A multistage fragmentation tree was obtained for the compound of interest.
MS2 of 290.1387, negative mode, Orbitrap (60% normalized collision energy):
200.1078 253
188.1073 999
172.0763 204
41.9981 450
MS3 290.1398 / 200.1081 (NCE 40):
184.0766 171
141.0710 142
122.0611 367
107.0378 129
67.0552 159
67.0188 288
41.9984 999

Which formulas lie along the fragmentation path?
C16H20NO4-, minus C3H6O3 gives C13H14NO-
{"adduct": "[M-H]-", "formula": "C16H21NO4", "smiles": "O=C(O)CCN(Cc1ccccc1)C(=O)C1CCOCC1"}
